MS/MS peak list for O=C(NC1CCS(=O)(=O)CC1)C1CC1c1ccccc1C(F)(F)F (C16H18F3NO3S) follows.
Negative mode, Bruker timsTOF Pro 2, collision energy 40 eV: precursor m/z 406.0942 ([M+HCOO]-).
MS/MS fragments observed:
strong (>30%): 360.088 [C16H17F3NO3S-]
medium (5-30%): 296.127 [C16H17F3NO-] 236.108 211.037 188.051 [C11H7FNO-] 185.058 [C10H8F3-]
weak (<5%): 228.064 [C11H9F3NO-] 117.997 [C3H4NO2S-]
